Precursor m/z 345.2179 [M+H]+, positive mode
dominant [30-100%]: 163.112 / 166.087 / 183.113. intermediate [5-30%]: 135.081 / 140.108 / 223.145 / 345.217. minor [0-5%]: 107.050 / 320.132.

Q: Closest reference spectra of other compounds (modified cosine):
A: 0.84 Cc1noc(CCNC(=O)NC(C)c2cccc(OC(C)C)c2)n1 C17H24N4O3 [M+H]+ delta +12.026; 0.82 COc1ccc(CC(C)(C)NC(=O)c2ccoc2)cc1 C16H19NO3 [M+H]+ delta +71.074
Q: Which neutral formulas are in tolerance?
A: C20H28N2O3 (+1.8 ppm), C10H26F2N8O3 (+3.0 ppm), C15H28F4N2O2 (+5.6 ppm), C20H28F4 (-6.1 ppm), C20H31ClF2 (+6.9 ppm); 27 CHNOPSFCl formulas within 10 ppm
Q: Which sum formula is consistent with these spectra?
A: C20H28N2O3
Q: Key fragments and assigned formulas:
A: 223.145 C12H19N2O2+, 183.113 C9H15N2O2+, 166.087 C9H12NO2+, 163.112 C11H15O+, 140.108 C8H14NO+, 135.081 C9H11O+, 107.050 C7H7O+
Q: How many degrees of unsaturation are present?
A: 8
Q: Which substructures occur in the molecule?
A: urea; benzene ring; pyrrolidine
Q: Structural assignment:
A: CCOc1ccccc1C(CC)NC(=O)N1CC2C3CCC(O3)C2C1
Q: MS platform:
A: Bruker timsTOF Pro 2
Q: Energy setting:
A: 20 eV
Q: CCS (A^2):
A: 186.1
